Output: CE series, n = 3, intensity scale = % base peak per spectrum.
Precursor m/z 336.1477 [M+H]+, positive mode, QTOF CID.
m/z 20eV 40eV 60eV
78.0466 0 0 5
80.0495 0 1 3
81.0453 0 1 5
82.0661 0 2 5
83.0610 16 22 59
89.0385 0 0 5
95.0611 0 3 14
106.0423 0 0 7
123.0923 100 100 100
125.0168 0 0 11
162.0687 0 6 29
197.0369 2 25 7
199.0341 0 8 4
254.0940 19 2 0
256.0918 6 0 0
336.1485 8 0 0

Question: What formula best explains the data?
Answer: C17H22ClN3O2
Question: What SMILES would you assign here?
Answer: CCC(NCCc1cc(Cl)c2c(c1)OCCO2)c1nccn1C
